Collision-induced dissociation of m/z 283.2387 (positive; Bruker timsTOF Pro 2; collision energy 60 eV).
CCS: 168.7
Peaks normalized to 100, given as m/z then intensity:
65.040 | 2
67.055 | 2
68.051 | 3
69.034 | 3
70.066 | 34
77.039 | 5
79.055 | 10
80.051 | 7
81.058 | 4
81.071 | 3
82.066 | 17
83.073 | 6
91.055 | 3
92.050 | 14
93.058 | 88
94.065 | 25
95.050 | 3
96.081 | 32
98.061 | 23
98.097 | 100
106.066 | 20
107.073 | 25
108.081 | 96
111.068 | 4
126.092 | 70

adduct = [M+H]+
formula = C16H30N2O2
smiles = C1CN(C(=O)C2CCN(C)CC2)CCCC1OCCC
